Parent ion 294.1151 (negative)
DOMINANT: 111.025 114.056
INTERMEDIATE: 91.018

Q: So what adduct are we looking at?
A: [M-H]-
Q: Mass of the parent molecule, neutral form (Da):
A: 295.1220
Q: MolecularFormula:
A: C15H18FNO4
Q: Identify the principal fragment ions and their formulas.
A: 114.056 C5H8NO2-, 111.025 C6H4FO-, 91.018 C6H3O-
Q: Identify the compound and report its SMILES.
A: O=C(O)C1CCCN1C(=O)CCCOc1ccccc1F
Q: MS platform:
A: Bruker timsTOF Pro 2
Q: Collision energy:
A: 60 eV
Q: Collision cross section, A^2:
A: 246.7
